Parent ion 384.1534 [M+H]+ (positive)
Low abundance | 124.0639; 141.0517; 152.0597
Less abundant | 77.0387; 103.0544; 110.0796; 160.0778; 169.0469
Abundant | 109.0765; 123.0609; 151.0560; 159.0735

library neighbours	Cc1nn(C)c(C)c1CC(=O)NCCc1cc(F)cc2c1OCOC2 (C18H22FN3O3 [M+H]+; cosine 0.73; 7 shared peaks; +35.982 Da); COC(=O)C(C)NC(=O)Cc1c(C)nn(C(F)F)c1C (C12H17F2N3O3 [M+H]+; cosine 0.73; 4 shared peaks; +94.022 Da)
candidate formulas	C18H20F3N3O3 (+1.2 ppm), C21H19F2N3O2 (+4.2 ppm), C13H21N9O3S (-7.0 ppm), C16H19F6N3O (+7.5 ppm); 100 CHNOPSFCl formulas within 10 ppm
formula	C18H20F3N3O3
fragments	123.0609 C8H8F+, 109.0765 C6H9N2+, 103.0544 C8H7+
diagnostic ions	77.0387 = phenyl
smiles	c1c(F)cc(CCNC(=O)Cc2c(C)nn(C(F)F)c2C)c2c1COCO2
instrument	Bruker timsTOF Pro 2
collision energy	60 eV
ccs	181.4
